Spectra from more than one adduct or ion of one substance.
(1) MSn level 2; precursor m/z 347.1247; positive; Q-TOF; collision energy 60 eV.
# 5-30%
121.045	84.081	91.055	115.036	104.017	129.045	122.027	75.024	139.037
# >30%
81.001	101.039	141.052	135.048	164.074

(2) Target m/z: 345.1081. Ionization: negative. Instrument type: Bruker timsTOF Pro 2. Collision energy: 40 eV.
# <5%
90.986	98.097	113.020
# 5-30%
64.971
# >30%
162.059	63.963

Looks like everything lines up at 346.1174 from 347.1247 as [M+H]+; 346.1154 from 345.1081 as [M-H]- neutral.
Formula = C15H20F2N2O3S
Fragments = from the [M+H]+ precursor, 164.074 C6H14NO2S+; 141.052 C8H7F2+; 135.048 C5H11O2S+; 101.039 C8H5+; 81.001 CH5O2S+
Smiles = CC1CN(C(=O)NC(C)c2cccc(F)c2F)CCS(=O)(=O)C1
